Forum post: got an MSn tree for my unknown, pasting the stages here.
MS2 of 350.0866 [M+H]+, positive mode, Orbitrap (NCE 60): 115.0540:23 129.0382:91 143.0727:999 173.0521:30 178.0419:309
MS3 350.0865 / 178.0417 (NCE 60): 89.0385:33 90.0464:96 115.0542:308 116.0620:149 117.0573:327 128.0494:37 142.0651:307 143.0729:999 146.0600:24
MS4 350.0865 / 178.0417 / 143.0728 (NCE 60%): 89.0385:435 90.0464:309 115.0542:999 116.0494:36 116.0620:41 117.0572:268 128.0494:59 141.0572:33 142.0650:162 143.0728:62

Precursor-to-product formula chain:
C17H15ClF2N3O+, minus C7H6F2N2O gives C10H9ClN+, minus Cl gives C10H9N+
FORMULA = C17H14ClF2N3O
SMILES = O=C(NCCc1c[nH]c2ccc(Cl)cc12)C(F)(F)c1cccnc1
